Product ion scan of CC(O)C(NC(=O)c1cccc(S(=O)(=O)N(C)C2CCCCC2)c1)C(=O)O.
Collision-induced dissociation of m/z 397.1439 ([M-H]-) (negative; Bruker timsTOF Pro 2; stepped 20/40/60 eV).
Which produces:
strong (>30%): 176.0751 309.1293 335.1083 353.1179 397.1440
medium (5-30%): 179.0045 252.1069 335.1437
CCS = 193.4
